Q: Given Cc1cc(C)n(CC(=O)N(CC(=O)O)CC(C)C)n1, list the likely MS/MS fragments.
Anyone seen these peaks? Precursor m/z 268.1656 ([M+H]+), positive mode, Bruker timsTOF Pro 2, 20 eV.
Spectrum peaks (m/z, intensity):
86.097:67[C5H12N+] 109.077:568[C6H9N2+] 137.071:34[C7H9N2O+] 144.102:45[C7H14NO2+] 155.082:567 212.103:22[C9H14N3O3+] 222.161:507[C12H20N3O+] 250.155:53[C13H20N3O2+] 268.166:999[C13H22N3O3+]
